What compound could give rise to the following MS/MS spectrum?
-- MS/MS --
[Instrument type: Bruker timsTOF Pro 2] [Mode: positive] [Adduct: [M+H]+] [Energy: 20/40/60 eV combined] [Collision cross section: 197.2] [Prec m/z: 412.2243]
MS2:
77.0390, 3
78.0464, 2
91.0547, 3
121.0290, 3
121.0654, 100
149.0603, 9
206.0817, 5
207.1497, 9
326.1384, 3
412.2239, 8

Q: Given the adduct [M+H]+, what is the neutral mass? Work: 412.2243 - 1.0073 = 411.2170 Da.
Mass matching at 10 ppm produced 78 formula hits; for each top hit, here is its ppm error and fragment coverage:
C16H29N9O2S +1.3 ppm, 100%
C23H29N3O4 +3.0 ppm, 100%
C18H30ClN7O2 +5.0 ppm, 100%
Tie-break: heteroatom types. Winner C23H29N3O4 (+3.0 ppm, RDBE 11); runner-up C16H29N9O2S needs more element kinds.
Main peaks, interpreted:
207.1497 C12H19N2O+, loss of C11H11NO3
206.0817 C11H12NO3+, loss of C12H18N2O
149.0603 C9H9O2+, loss of C14H21N3O2
121.0654 C8H9O+, loss of C15H21N3O3; methoxybenzyl
77.0390 C6H5+, loss of C17H25N3O4; phenyl
Interpreted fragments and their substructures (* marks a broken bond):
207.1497 *N1CCN(Cc2ccc(OC)cc2)CC1
206.0817 *C(=O)CNC(=O)c1ccccc1OCC
149.0603 *C(=O)c1ccccc1OCC
Everything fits 2-ethoxy-N-(2-{4-[(4-methoxyphenyl)methyl]piperazin-1-yl}-2-oxoethyl)benzamide, C23H29N3O4, SMILES CCOc1ccccc1C(=O)NCC(=O)N1CCN(Cc2ccc(OC)cc2)CC1.
